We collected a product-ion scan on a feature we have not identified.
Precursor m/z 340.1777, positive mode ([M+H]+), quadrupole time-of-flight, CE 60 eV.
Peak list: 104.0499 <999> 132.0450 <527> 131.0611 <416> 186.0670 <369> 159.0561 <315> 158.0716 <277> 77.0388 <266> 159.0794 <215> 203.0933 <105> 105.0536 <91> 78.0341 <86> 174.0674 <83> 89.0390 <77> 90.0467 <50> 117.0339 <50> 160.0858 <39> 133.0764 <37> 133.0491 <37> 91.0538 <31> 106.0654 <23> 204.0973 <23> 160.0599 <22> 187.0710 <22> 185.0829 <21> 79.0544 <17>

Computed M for [M+H]+: 340.1777 - 1.0073 = 339.1704
Against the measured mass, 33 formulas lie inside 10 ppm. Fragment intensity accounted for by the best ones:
C15H22FN5O3 -0.7 ppm, 90%
C18H21N5O2 +2.6 ppm, 97%
C13H22ClN9 +5.2 ppm, 94%
Coverage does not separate C18H21N5O2 from C13H22ClN9; the formula is C18H21N5O2 (+2.6 ppm, RDBE 11).
Fragment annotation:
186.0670 C10H8N3O+, loss of C8H14N2O
158.0716 C9H8N3+, loss of C9H14N2O2
132.0450 C8H6NO+, loss of C10H16N4O
131.0611 C8H7N2+, loss of C10H15N3O2
104.0499 C7H6N+, loss of C11H16N4O2
Substructure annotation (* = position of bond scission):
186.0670 *C(=O)c1ccc(-n2cncn2)cc1C
158.0716 *c1ccc(-n2cncn2)cc1C
132.0450 *NC(=O)c1ccc(*)cc1C
Pretty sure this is Cc1cc(-n2cncn2)ccc1C(=O)NC1CCC(=O)NC1C1CC1 - formula checks out as C18H21N5O2.
